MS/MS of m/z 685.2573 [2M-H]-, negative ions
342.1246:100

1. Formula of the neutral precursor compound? C18H18FN3O3
2. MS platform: Bruker timsTOF Pro 2
3. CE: 20 eV
4. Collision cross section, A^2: 255.9
